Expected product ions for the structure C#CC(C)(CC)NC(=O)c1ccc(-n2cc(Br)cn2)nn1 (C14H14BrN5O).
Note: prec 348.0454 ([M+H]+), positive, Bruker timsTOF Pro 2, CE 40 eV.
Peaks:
82.0651(23)
100.0757(15)
114.0917(17)
132.1024(25)
187.9589(4)
188.9540(100)
330.0325(5)
